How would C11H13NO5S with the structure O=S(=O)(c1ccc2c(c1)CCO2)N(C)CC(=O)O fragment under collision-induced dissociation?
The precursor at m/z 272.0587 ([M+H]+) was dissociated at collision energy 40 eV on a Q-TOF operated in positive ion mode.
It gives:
119.049, Intensität 100; 91.055, Intensität 32; 135.044, Intensität 29; 183.012, Intensität 4; 107.051, Intensität 2
